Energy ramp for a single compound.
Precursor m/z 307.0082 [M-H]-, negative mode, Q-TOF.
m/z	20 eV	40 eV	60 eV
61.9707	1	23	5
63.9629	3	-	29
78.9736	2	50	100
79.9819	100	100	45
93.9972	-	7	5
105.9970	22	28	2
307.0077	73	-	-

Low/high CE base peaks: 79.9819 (H2NO2S-) / 78.9736 (HNO2S-).
Q: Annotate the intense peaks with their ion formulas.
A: 105.9970 C2H4NO2S-, 79.9819 H2NO2S-, 78.9736 HNO2S-, 63.9629 O2S-, 61.9707 NOS-
Q: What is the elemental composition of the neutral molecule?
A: C11H14Cl2N2O2S
Q: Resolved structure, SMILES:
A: NS(=O)(=O)CCN1CCc2cc(Cl)cc(Cl)c2C1
